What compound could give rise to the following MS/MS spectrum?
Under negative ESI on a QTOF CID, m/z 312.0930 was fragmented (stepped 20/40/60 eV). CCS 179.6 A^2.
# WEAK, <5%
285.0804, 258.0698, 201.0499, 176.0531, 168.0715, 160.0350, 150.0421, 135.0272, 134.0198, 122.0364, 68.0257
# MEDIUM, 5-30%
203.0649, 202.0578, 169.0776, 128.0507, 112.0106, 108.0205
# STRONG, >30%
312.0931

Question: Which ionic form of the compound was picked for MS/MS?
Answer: [M-H]-
Question: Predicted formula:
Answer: C15H15N5OS
Question: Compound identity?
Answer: N-(5-benzyl-4-methyl-1,3-thiazol-2-yl)-2-(1H-1,2,3-triazol-1-yl)acetamide
Question: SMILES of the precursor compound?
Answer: Cc1nc(NC(=O)Cn2ccnn2)sc1Cc1ccccc1
